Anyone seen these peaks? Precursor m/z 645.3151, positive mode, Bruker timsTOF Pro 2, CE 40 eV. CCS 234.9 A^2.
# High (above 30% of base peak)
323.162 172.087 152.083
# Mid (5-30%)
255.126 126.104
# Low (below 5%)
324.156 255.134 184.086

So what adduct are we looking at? [2M+H]+
Monoisotopic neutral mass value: 322.1542
Neutral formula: C17H18N6O
Annotate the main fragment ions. 323.162 C17H19N6O+; 255.126 C14H15N4O+; 172.087 C10H10N3+; 152.083 C7H10N3O+; 126.104 C6H12N3+
Top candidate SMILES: O=C(NCCCn1ccnc1)Nc1ccc(-c2ccccc2)nn1
